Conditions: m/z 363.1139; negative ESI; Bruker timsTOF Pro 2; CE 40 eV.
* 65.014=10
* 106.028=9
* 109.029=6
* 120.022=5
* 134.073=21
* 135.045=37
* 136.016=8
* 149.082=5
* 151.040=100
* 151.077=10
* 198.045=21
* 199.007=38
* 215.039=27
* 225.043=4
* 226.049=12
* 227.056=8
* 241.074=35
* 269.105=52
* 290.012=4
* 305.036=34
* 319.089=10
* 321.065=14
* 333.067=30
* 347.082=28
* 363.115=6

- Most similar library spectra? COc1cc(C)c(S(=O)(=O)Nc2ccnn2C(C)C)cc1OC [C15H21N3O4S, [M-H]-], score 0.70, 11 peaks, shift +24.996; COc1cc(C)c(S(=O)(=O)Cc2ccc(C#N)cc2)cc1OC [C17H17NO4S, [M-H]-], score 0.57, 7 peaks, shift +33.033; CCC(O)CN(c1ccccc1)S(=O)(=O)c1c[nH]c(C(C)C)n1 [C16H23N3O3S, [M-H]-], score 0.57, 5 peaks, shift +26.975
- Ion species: [M-H]-
- Deduce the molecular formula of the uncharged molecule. C16H20N4O4S
- Connectivity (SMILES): COc1cc(C)c(S(=O)(=O)Nc2nn(C(C)C)cc2C#N)cc1OC
